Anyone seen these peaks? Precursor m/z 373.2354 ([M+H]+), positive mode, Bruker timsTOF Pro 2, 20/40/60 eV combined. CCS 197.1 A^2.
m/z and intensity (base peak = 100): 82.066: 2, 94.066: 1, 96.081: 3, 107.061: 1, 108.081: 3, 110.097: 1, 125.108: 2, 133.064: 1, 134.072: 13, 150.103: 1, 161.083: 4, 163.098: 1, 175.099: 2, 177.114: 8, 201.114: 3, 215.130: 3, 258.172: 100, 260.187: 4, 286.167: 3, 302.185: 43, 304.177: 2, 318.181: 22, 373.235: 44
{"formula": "C19H28N6O2", "smiles": "C=CC(C)ONC(=O)N1CCc2nnc(N3CC4CN(C)CC4C3)cc2C1"}
